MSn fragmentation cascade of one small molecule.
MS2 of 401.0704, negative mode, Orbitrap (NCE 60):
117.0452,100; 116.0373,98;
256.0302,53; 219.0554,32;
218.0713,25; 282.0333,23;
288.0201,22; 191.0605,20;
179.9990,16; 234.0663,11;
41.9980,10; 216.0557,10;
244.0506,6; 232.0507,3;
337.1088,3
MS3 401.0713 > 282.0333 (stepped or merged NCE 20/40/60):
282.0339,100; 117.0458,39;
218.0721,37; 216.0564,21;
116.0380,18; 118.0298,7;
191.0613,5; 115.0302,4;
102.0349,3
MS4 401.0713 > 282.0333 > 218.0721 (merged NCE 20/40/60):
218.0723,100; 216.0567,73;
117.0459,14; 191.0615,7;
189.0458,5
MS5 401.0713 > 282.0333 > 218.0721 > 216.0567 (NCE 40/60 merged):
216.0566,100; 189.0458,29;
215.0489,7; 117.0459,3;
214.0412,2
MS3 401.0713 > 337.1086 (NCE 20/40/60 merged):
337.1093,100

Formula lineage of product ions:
C21H13N4O3S- -(C7H5NO)-> C14H8N3O2S-
adduct	[M-H]-
formula	C21H14N4O3S
name	N-(4-CYANOPHENYL)-3-(3-PHENYL-1,2,4-OXADIAZOL-5-YL)BENZENE-1-SULFONAMIDE
smiles	N#Cc1ccc(NS(=O)(=O)c2cccc(-c3nc(-c4ccccc4)no3)c2)cc1
